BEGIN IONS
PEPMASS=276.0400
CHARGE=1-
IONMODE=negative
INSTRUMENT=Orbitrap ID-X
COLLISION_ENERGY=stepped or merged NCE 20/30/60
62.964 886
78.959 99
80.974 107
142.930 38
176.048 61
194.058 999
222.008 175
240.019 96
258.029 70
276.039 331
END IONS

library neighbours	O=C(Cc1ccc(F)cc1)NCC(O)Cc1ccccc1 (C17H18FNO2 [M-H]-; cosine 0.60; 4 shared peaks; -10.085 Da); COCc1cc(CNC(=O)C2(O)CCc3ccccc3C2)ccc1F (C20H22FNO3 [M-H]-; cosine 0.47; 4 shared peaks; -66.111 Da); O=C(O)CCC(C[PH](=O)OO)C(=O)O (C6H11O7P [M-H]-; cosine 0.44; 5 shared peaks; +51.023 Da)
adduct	[M-H]-
formula	C6H17NO7P2
precursor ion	C6H16NO7P2-
fragments	222.008 C6H10NO4P2-; 194.058 C6H13NO4P-; 80.974 H2O3P-; 78.959 O3P-; 62.964 O2P-
smiles	NCCCCCC(O)(P(=O)(O)O)P(=O)(O)O
name	Neridronic acid
